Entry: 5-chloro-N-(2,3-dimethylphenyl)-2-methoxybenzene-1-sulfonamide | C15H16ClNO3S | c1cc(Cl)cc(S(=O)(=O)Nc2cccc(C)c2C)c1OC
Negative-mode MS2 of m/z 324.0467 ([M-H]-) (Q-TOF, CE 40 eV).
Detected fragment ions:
weak (<5%): m/z 204.979 208.080
medium (5-30%): m/z 125.987 [C6H3ClO-] 204.971 [C7H6ClO3S-] 228.059 244.054 324.049 [C15H15ClNO3S-]
strong (>30%): m/z 111.001 [C6H4Cl-] 120.082 [C8H10N-] 141.011 [C7H6ClO-] 141.983
Ion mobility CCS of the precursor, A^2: 170.3
